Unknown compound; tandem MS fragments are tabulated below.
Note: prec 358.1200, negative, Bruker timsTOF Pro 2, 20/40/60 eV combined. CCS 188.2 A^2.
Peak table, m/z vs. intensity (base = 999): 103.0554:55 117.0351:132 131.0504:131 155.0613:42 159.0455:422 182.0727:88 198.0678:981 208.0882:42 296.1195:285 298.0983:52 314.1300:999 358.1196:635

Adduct [M-H]- -> M = 358.1200 + 1.0073 = 359.1273 Da
The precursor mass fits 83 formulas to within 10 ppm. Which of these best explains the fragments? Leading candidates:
C21H17N3O3 +0.8 ppm, 100%
C11H15F2N9O3 +1.9 ppm, 100%
C18H18FN3O4 -2.4 ppm, 100%
Rather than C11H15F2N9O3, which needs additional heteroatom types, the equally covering C21H17N3O3 is selected (+0.8 ppm, RDBE 15).
Product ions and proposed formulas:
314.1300 C20H16N3O-, loss of CO2
298.0983 C19H12N3O-, loss of C2H4O2
198.0678 C11H8N3O-, loss of C10H8O2
182.0727 C11H8N3-, loss of C10H8O3
159.0455 C10H7O2-, loss of C11H9N3O
155.0613 C10H7N2-, loss of C11H9NO3
131.0504 C9H7O-, loss of C12H9N3O2
117.0351 C8H5O-, loss of C13H11N3O2
103.0554 C8H7-, loss of C13H9N3O3
Substructure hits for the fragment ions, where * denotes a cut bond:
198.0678 *C(=O)Nc1cc(-c2ncc[nH]2)ccc1C
159.0455 *c1c(C)c2ccccc2oc1=O
155.0613 *c1cc(-c2ncc[nH]2)ccc1C
Name: N-[5-(1H-imidazol-2-yl)-2-methylphenyl]-4-methyl-2-oxo-2H-chromene-3-carboxamide; Formula: C21H17N3O3; SMILES: Cc1ccc(-c2ncc[nH]2)cc1NC(=O)c1c(C)c2ccccc2oc1=O
